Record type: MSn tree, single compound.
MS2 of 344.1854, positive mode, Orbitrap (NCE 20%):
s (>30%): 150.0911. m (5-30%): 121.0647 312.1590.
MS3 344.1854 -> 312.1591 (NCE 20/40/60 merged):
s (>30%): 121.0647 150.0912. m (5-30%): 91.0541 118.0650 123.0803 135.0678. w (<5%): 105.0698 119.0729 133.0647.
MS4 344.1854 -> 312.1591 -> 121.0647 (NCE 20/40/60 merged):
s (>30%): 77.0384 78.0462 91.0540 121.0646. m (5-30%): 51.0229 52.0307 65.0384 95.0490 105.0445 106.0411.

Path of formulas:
C20H26NO4+ -(CH4O)-> C19H22NO3+ -(C11H13NO2)-> C8H9O+
Adduct: [M+H]+
Formula: C20H25NO4
Smiles: COc1ccc(CCC(=O)NCC(OC)c2cccc(OC)c2)cc1
